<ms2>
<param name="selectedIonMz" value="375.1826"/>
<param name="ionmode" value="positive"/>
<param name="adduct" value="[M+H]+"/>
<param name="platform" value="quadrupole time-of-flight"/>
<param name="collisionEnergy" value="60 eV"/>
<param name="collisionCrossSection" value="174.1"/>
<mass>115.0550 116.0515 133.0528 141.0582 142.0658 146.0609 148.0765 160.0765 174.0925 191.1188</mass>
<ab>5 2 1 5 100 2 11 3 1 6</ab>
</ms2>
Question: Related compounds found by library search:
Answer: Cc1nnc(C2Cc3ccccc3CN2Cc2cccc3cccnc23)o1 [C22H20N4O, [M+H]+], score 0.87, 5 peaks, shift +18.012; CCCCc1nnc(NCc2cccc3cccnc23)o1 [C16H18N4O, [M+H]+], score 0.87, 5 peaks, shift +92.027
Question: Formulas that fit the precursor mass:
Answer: C22H22N4O2 (+2.8 ppm), C12H20F2N10O2 (+3.9 ppm), C16H33ClFO4P (-9.6 ppm); 81 CHNOPSFCl formulas within 10 ppm
Question: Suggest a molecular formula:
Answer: C22H22N4O2
Question: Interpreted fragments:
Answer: 191.1188 C11H15N2O+, 148.0765 C9H10NO+, 142.0658 C10H8N+
Question: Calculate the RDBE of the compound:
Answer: 14
Question: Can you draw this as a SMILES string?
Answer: C(=O)(NCc1cccc2cccnc12)N1CC2CC(C1)c1cccc(=O)n1C2
